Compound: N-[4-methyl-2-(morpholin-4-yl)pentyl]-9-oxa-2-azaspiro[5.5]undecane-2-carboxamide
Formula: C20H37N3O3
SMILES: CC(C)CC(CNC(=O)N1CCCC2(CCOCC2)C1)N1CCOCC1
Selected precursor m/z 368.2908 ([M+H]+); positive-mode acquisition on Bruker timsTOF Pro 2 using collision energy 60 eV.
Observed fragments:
77.0397 20 <C6H5+>
79.0551 28 <C6H7+>
81.0709 16 <C6H9+>
88.0766 37 <C4H10NO+>
91.0549 31 <C7H7+>
93.0707 61 <C7H9+>
95.0866 40 <C7H11+>
96.0820 29 <C6H10N+>
97.0657 31 <C6H9O+>
109.1022 24 <C8H13+>
110.0974 100 <C7H12N+>
119.0863 17 <C9H11+>
121.1020 17 <C9H13+>
126.0925 24 <C7H12NO+>
136.1127 23 <C9H14N+>
138.0927 16 <C8H12NO+>
152.1078 57 <C9H14NO+>
156.1394 57 <C9H18NO+>
182.1185 30 <C10H16NO2+>
213.1604 25 <C11H21N2O2+>
